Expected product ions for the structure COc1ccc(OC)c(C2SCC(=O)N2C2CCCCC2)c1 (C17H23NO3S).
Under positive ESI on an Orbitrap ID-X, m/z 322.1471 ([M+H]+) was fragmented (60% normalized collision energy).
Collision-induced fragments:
s, > 30 %	151.0623; 166.0859
m, 5–30 %	55.0539; 83.0851; 98.0960; 104.0160; 121.0644; 124.0514; 136.0389; 137.0593; 139.0750
w, ≤ 5 %	58.0284; 81.0696; 91.0538; 109.0643; 181.0313
